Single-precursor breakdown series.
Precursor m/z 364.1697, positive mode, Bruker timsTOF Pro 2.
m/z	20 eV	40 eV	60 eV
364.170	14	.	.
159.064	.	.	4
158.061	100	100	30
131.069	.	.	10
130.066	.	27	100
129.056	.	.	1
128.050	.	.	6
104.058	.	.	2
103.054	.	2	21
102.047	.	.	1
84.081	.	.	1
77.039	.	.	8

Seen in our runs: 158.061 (C10H8NO+) tops the low-energy scan, 130.066 (C9H8N+) tops the high-energy scan.
{"adduct": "[M+H]+", "fragments": "158.061 C10H8NO+, 130.066 C9H8N+", "formula": "C18H25N3O3S", "smiles": "CCN(C1CCN(C(=O)c2cccc3c2ccn3C)CC1)S(C)(=O)=O"}
